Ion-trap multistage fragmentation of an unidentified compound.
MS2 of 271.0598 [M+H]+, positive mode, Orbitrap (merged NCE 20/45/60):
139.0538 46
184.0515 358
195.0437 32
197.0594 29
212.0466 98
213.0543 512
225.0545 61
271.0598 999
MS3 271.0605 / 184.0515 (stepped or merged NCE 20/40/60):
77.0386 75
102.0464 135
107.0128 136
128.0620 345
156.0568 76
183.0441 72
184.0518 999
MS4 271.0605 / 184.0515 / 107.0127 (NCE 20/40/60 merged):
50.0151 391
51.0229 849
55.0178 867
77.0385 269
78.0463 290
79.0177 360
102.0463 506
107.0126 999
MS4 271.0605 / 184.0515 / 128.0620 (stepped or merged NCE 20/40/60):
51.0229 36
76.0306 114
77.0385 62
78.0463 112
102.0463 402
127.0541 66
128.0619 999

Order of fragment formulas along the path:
C15H11O5+, minus C3H3O3 gives C12H8O2+, minus C2O2 gives C10H8+
Predicted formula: C15H10O5. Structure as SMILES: O=C(O)COc1ccc2c(=O)c3ccccc3oc2c1.
